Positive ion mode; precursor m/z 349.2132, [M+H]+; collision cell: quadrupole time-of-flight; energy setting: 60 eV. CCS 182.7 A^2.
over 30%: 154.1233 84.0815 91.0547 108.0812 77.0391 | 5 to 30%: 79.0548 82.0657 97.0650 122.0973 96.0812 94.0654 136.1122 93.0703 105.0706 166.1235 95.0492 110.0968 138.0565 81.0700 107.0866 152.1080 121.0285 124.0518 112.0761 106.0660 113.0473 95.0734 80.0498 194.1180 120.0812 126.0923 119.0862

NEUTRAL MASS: 348.2049
FORMULA: C19H28N2O4
SMILES: COc1ccccc1OCCN1CCC(C2OCCC2C(N)=O)CC1
